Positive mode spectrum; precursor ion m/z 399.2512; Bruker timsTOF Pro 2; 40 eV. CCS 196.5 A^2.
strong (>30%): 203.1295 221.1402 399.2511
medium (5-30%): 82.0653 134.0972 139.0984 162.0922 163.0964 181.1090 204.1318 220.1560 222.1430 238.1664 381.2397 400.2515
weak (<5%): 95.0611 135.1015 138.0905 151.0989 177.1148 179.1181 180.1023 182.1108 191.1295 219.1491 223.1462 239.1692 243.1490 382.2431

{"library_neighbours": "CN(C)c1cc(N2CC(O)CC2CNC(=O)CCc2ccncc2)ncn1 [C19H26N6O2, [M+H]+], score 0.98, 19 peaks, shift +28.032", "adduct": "[M+H]+", "candidate_formulas": "C21H30N6O2 (+2.3 ppm), C20H40ClFO2S (+4.4 ppm), C16H36FN4O4P (-4.8 ppm), C13H29F3N10O (-9.7 ppm); 53 CHNOPSFCl formulas within 10 ppm", "formula": "C21H30N6O2", "fragments": "381.2397 C21H29N6O+; 238.1664 C11H20N5O+; 221.1402 C11H17N4O+; 203.1295 C11H15N4+; 181.1090 C8H13N4O+; 162.0922 C10H12NO+; 139.0984 C6H11N4+; 134.0972 C9H12N+", "smiles": "Cc1cc(CCC(=O)NCC2CC(O)CN2c2cc(N(C)C)ncn2)cc(C)n1"}
